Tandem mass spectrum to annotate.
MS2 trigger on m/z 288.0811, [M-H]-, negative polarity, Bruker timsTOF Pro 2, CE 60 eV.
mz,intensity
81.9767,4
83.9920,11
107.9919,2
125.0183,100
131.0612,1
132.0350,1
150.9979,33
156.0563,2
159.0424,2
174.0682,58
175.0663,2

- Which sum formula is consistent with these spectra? C14H15N3O2S
- Molecular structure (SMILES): CCc1cnccc1C(=O)Nc1nc2c(s1)COCC2
